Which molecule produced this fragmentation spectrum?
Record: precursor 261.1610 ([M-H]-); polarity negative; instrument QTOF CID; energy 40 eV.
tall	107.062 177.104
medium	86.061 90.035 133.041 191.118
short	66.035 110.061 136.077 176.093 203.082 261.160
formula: C15H22N2O2
smiles: CCCCC(=O)Nc1cccc(NC(=O)C(C)C)c1
name: N-[3-(2-methylpropanamido)phenyl]pentanamide
